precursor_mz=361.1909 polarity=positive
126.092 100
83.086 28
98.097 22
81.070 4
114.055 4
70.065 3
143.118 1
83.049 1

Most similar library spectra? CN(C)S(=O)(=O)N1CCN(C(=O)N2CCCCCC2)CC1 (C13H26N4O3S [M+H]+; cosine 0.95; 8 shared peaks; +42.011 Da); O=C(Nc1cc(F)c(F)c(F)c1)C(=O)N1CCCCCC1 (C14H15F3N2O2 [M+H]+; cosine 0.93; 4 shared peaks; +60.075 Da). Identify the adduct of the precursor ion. [M+H]+. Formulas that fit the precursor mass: C15H25F5N2O2 (0.0 ppm), C15H28N4O4S (+1.4 ppm), C18H25ClN6 (+1.9 ppm), C13H30F2N4OS2 (+2.0 ppm), C15H29ClN6S (-7.4 ppm); 56 CHNOPSFCl formulas within 10 ppm. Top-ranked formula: C15H28N4O4S. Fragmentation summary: 126.092 C7H12NO+; 98.097 C6H12N+; 83.086 C6H11+; 81.070 C6H9+; 70.065 C4H8N+. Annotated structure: O=C(N1CCCCCC1)N1CCN(S(=O)(=O)N2CCOCC2)CC1. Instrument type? Bruker timsTOF Pro 2. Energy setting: 40 eV. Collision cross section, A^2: 180.4.
